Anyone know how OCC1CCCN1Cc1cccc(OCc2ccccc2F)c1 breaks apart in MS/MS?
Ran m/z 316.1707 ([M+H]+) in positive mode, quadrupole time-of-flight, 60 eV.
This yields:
83.030:9 109.045:100[C7H6F+] 133.046:3 152.062:5[C12H8+] 159.061:5 165.070:6[C13H9+] 171.061:3[C12H8F+] 172.068:3[C12H9F+] 196.069:5[C14H9F+] 199.056:2[C13H8FO+]
Collision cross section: 171.9
